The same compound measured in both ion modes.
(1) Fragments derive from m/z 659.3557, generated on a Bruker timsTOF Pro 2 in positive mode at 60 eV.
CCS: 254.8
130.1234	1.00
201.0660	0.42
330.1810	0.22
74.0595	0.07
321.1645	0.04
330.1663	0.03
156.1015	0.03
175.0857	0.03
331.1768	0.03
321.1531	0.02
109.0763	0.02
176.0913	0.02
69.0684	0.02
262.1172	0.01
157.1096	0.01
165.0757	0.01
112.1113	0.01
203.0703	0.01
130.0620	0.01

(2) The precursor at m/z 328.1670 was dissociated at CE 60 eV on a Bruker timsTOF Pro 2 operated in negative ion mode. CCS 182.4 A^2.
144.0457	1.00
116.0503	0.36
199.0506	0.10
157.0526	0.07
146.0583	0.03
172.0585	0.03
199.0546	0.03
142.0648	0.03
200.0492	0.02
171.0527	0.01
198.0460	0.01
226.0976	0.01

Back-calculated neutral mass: 329.1742 from 659.3557 as [2M+H]+; 329.1743 from 328.1670 as [M-H]-.
Formula	C18H23N3O3
Fragments	from the [M-H]- precursor, 199.0506 C11H7N2O2-, 157.0526 C10H7NO-, 144.0457 C9H6NO-, 116.0503 C8H6N-
Smiles	c1cccc2[nH]c(=O)cc(CNC(=O)N3CCOC(CCC)C3)c12
